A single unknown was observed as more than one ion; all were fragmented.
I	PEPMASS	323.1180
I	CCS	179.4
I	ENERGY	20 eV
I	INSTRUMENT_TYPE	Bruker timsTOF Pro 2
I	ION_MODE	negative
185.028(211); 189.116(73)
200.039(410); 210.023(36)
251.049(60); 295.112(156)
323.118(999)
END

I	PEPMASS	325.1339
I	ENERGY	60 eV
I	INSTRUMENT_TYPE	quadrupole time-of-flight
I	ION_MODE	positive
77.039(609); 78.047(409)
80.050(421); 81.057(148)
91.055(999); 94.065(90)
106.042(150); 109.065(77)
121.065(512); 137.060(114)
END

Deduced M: 324.1253 from 323.1180 as [M-H]-; 324.1266 from 325.1339 as [M+H]+.
Proposed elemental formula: C14H20N4O3S
Q: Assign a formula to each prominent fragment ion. from the [M+H]+ precursor, 121.065 C8H9O+; 109.065 C7H9O+; 91.055 C7H7+; 78.047 C6H6+; 77.039 C6H5+
Any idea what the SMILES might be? COc1ccc(S(=O)(=O)NCc2cn(C(C)C)nn2)c(C)c1
Identify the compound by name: 4-methoxy-2-methyl-N-{[1-(propan-2-yl)-1H-1,2,3-triazol-4-yl]methyl}benzene-1-sulfonamide
